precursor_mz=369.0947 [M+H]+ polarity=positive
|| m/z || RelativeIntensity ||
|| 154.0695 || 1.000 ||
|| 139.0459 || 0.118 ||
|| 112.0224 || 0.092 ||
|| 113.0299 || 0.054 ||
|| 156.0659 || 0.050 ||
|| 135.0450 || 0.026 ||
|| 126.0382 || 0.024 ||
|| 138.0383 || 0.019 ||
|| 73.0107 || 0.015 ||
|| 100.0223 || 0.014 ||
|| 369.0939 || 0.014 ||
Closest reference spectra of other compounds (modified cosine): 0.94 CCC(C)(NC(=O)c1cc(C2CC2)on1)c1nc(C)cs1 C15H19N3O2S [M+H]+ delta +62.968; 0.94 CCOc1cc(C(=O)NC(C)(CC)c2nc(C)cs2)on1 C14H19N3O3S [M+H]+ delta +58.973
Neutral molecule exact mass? 368.0864
What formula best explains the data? C16H20N2O4S2
Structural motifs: carboxylic acid; sulfonamide; benzene ring; thiazole
Translate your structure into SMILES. N(C(C)(CC)c1nc(C)cs1)S(=O)(=O)Cc1cccc(C(=O)O)c1
Which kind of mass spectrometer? Bruker timsTOF Pro 2
Collision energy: 20/40/60 eV combined
CCS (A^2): 177.6
